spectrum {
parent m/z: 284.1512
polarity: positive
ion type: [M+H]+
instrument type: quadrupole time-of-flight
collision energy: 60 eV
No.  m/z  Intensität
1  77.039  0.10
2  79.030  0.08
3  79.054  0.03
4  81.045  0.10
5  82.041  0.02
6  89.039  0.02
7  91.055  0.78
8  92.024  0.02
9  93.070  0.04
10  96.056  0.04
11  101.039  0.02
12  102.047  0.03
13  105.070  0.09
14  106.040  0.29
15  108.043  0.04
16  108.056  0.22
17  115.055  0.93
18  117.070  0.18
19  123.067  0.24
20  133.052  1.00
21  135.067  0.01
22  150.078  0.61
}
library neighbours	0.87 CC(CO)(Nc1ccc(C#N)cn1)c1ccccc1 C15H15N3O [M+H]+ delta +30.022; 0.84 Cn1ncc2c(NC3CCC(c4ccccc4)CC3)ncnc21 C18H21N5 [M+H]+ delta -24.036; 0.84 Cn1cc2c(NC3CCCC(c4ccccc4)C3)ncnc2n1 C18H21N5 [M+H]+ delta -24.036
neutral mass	283.1433
formula	C15H17N5O
fragments	150.078 C6H8N5+, 133.052 C6H5N4+, 117.070 C9H9+, 115.055 C9H7+, 105.070 C8H9+, 93.070 C7H9+, 91.055 C7H7+, 77.039 C6H5+
diagnostic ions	91.055 = benzyl/tropylium; 77.039 = phenyl
smiles	Cc1ccccc1C(CO)Nc1ncnc2c1ncn2C
